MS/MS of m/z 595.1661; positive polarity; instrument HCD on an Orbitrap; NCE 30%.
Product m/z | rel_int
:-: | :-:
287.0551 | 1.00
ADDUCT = [M+H]+
FORMULA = C27H30O15
CLASS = Flavonoids / Flavonoid glycosides
NP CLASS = Shikimates and Phenylpropanoids / Flavonoids / Flavones
SMILES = CC1OC(OC2C(Oc3cc(O)c4c(=O)cc(-c5ccc(O)c(O)c5)oc4c3)OC(CO)C(O)C2O)C(O)C(O)C1O
NAME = Lonicerin
REPORTED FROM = Cynara cardunculus, Mentha x piperita, Lonicera japonica, Trachycarpus fortunei and others
